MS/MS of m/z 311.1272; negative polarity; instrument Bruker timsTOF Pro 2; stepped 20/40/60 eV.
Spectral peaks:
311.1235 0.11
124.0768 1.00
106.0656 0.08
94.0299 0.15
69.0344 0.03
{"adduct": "[M-H]-", "formula": "C15H16N6O2", "rdbe": "11", "smiles": "CC(c1ccco1)N(C)C(=O)Nc1cnn(-c2ncccn2)c1"}
